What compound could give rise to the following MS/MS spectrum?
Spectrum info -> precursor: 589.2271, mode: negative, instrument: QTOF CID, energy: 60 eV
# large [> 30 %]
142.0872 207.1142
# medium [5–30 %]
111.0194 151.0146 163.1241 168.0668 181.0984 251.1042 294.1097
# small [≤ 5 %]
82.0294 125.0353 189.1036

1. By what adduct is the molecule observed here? [2M-H]-
2. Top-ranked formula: C13H17N3O5
3. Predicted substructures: carboxylic acid; amide; pyrimidine
4. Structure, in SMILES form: O=C(Cn1ccc(=O)[nH]c1=O)NC1(C(=O)O)CCCCC1
